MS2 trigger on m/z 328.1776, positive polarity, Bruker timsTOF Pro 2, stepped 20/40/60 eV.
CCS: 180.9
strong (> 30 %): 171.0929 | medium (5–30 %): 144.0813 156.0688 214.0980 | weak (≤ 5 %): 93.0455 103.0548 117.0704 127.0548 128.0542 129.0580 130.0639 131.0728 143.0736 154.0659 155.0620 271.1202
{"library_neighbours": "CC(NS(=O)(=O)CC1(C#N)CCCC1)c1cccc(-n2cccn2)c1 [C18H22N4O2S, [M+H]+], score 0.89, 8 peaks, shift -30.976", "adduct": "[M+H]+", "neutral_mass": "327.1695", "formula": "C17H21N5O2", "groups": "lactam, urea, benzene ring, pyrazole", "smiles": "CCN1CN(C(=O)NC(C)c2ccccc2-n2cccn2)CC1=O"}
